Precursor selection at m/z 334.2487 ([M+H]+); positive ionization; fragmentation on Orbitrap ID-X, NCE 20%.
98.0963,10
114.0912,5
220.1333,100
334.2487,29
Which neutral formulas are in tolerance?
C19H31N3O2 (-0.6 ppm), C14H32ClN7 (+2.0 ppm), C12H31N9S (-2.7 ppm), C16H32FN3O3 (-4.0 ppm); 5 CHNOPSFCl formulas within 5 ppm
What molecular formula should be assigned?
C19H31N3O2
Annotated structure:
CC(C)(C)NC(=O)COc1ccc(CNCC2CCNCC2)cc1
